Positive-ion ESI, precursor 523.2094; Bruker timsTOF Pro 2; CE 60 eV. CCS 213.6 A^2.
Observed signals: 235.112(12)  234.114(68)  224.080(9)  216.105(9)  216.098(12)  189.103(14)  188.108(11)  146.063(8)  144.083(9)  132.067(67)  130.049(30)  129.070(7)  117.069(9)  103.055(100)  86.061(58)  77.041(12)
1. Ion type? [2M+H]+
2. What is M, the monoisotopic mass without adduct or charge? 261.1001
3. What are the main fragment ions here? 234.114 C13H16NO3+; 132.067 C5H10NO3+; 130.049 C5H8NO3+; 103.055 C8H7+; 86.061 C4H8NO+
4. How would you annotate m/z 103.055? C8H7+
5. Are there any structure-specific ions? 77.041 = phenyl
6. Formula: C14H15NO4
7. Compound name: 4-{bicyclo[4.2.0]octa-1,3,5-triene-7-carbonyl}morpholine-3-carboxylic acid
8. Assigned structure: O=C(O)C1COCCN1C(=O)C1Cc2ccccc21
